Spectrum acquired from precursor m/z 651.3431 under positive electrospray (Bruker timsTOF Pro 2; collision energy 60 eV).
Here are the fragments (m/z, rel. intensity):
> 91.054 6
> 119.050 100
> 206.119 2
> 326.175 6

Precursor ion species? [2M+H]+
Candidate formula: C20H23NO3
Rings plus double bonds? 10
SMILES: c1cc(C)ccc1C(=O)N1CCc2cc(OC)c(OC)cc2CC1
